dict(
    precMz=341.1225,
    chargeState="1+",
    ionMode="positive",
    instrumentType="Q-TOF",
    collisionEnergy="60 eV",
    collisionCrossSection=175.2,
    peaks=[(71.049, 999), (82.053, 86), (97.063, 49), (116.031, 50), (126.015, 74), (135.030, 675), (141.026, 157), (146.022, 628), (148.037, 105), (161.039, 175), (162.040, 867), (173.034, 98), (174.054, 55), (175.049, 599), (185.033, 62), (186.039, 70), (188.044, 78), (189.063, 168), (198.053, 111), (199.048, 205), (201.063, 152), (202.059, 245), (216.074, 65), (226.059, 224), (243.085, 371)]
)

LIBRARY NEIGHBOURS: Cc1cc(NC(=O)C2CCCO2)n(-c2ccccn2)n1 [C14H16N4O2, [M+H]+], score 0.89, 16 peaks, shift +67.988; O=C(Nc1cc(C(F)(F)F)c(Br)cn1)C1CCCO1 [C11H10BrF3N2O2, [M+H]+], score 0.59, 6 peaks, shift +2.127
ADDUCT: [M+H]+
NEUTRAL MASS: 340.1147
CANDIDATE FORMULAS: C15H15F3N4O2 (+1.5 ppm), C14H17FN4O5 (-9.0 ppm), C11H11F3N10 (+9.4 ppm); 77 CHNOPSFCl formulas within 10 ppm
FORMULA: C15H15F3N4O2
PRECURSOR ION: C15H16F3N4O2+
FRAGMENTS: 243.085 C10H10F3N4+, 146.022 C6H3F3N+, 71.049 C4H7O+
RDBE: 9
SMILES: Cc1cc(NC(=O)C2CCCO2)n(-c2ccc(C(F)(F)F)cn2)n1
NAME: N-{3-methyl-1-[5-(trifluoromethyl)pyridin-2-yl]-1H-pyrazol-5-yl}oxolane-2-carboxamide
